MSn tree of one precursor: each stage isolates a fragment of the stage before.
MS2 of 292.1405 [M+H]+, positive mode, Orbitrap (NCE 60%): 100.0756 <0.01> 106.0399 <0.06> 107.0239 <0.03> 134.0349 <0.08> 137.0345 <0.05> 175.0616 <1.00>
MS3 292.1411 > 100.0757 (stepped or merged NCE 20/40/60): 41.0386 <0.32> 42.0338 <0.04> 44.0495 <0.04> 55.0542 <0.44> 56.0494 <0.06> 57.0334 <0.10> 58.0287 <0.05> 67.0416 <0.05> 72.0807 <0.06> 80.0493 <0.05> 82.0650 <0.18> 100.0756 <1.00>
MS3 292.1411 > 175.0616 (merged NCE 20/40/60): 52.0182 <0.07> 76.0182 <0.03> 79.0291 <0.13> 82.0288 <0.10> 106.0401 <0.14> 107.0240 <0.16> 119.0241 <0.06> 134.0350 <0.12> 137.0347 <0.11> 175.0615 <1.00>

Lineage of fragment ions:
C13H18N5O3+ -(C8H8N4O2)-> C5H10NO+
C13H18N5O3+ -(C5H11NO2)-> C8H7N4O+
FORMULA: C13H17N5O3
SMILES: Cc1nc2ccc(NC(=O)N3CC(O)CC3CO)cn2n1
